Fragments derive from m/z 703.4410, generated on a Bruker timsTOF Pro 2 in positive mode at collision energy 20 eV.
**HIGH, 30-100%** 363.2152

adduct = [2M+Na]+
formula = C20H28N4O
